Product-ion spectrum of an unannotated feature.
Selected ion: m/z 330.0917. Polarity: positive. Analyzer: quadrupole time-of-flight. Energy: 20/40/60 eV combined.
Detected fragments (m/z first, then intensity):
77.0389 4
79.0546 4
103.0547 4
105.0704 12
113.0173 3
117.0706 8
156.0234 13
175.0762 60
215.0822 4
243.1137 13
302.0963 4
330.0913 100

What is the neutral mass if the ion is [M+H]+? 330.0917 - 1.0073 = 329.0844 Da.
Mass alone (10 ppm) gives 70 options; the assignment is C16H15N3O3S, error +3.1 ppm, RDBE 11.
Fragments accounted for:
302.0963 C15H16N3O2S+, loss of carbon monoxide (CO)
175.0762 C11H11O2+, loss of C5H5N3OS
156.0234 C5H6N3OS+, loss of C11H10O2
117.0706 C9H9+, loss of C7H7N3O3S
113.0173 C4H5N2S+, loss of C12H11NO3
77.0389 C6H5+, loss of C10H11N3O3S; phenyl
Fragment-to-structure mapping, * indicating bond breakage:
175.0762 *c1cc(=O)c2cc(C)cc(C)c2o1
156.0234 *C(=O)Nc1nnc(CC)s1
113.0173 *c1nnc(CC)s1
Everything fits N-(5-ethyl-1,3,4-thiadiazol-2-yl)-6,8-dimethyl-4-oxo-4H-chromene-2-carboxamide, C16H15N3O3S, SMILES CCc1nnc(NC(=O)c2cc(=O)c3cc(C)cc(C)c3o2)s1.
